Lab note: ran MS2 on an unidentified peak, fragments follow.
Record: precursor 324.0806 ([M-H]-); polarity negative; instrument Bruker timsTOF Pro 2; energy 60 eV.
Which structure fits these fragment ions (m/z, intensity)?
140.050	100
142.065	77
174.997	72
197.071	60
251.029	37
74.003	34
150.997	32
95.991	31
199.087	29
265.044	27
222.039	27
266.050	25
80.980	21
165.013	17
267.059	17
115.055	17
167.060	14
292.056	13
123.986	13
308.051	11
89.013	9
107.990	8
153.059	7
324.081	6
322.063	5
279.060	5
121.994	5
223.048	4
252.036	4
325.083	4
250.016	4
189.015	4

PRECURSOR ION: C17H14N3O2S-
FRAGMENTS: 266.050 C15H10N2OS-, 265.044 C15H9N2OS-, 251.029 C14H7N2OS-, 174.997 C8H3N2OS-, 150.997 C6H3N2OS-
FORMULA: C17H15N3O2S
SMILES: CNC(=O)c1ccc(C=C(C)c2nc3sccc3c(=O)[nH]2)cc1
NAME: N-methyl-4-(2-{4-oxo-3H,4H-thieno[2,3-d]pyrimidin-2-yl}prop-1-en-1-yl)benzamide
